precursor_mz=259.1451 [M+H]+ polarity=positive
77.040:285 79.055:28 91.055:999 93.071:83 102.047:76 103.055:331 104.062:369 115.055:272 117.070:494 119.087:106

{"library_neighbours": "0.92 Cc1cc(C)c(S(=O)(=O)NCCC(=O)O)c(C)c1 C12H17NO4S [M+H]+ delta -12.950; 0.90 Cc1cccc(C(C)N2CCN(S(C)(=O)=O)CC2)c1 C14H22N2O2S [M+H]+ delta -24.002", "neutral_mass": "258.1368", "candidate_formulas": "C10H21F3N2S (+0.3 ppm), C15H18N2O2 (+3.9 ppm), C9H20F2N2O4 (-5.0 ppm), C10H19ClN6 (+7.2 ppm), C10H18F4N2O (+8.9 ppm); 14 CHNOPSFCl formulas within 10 ppm", "formula": "C15H18N2O2", "rdbe": "8", "smiles": "CCc1ccccc1CNC(=O)c1nc(C)oc1C", "instrument": "Bruker timsTOF Pro 2", "collision_energy": "60 eV", "ccs": "231.7"}
